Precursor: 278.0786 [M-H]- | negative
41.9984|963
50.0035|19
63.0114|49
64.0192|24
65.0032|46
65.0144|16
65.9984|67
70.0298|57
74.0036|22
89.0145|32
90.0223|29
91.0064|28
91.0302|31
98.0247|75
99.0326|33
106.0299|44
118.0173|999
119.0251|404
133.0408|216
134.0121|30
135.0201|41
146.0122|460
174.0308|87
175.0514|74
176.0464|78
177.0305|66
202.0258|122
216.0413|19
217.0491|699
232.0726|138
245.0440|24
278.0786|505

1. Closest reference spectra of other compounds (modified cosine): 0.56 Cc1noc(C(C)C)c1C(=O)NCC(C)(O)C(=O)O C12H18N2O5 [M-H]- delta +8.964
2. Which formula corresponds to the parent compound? C12H13N3O5
3. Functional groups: carboxylic acid; amide; alcohol; pyridine
4. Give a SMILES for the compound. Cc1noc2ncc(C(=O)NCC(C)(O)C(=O)O)cc12
5. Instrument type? Orbitrap ID-X, MSn scans merged into one pseudo-MS2
6. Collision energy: merged NCE 20/30/40/60
